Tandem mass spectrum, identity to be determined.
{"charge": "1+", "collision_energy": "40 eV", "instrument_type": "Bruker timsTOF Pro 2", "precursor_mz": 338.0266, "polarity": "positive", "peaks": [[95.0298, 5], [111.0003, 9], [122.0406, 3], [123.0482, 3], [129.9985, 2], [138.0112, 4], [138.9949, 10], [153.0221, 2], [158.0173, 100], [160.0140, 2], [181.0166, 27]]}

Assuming [M+H]+, subtracting the adduct gives 338.0266 - 1.0073 = 337.0193 Da for the neutral.
Got 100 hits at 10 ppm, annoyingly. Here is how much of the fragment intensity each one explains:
C11H5F2N7O2S -0.1 ppm, 100%
C10H7ClF3N5O3 +1.1 ppm, 100%
C9H7F3N5O4P +1.6 ppm, 100%
C15H10Cl2FN3O +2.5 ppm, 99%
C8H6F3N7O3S -3.5 ppm, 100%
C11H5F2N7O2S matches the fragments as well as C15H10Cl2FN3O; still, the formula is C15H10Cl2FN3O (+2.5 ppm, RDBE 11).
Fragments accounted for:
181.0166 C8H6ClN2O+, loss of C7H5ClFN
158.0173 C7H6ClFN+, loss of C8H5ClN2O
95.0298 C6H4F+, loss of C9H7Cl2N3O
Structure: Fc1ccc(NCc2nnc(-c3cccc(Cl)c3)o2)c(Cl)c1 (C15H10Cl2FN3O).
